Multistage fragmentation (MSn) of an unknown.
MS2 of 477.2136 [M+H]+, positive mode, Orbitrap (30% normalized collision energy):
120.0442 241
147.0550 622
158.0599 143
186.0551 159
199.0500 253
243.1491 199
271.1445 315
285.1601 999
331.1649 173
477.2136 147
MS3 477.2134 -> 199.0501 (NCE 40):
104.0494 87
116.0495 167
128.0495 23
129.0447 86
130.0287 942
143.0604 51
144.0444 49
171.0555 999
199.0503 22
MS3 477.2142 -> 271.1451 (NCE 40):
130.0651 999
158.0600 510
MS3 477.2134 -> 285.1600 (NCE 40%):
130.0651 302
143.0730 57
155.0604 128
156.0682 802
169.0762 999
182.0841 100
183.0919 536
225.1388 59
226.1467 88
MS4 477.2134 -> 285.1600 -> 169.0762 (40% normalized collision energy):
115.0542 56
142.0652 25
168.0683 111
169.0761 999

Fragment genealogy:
C26H29N4O5+ -(C15H22N2O3)-> C11H7N2O2+
C26H29N4O5+ -(C10H10N2O3)-> C16H19N2O2+
C26H29N4O5+ -(C9H8N2O3)-> C17H21N2O2+ -(C6H12O2)-> C11H9N2+
{"formula": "C26H28N4O5", "smiles": "COC(=O)C(CC1(O)c2ccccc2N2C(=O)C(CC(C)C)NC21)n1cnc2ccccc2c1=O"}
